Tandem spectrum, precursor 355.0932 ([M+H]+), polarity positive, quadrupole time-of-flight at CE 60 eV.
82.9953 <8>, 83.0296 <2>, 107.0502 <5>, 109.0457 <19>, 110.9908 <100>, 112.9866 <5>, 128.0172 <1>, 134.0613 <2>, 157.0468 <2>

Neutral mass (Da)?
354.0850
Formula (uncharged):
C16H16F2N2O3S
Key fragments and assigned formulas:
82.9953 C4H3S+
Tentative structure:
O=C(CCNC(=O)c1ccsc1)NCc1ccccc1OC(F)F
Name:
N-{[2-(difluoromethoxy)phenyl]methyl}-3-[(thiophen-3-yl)formamido]propanamide
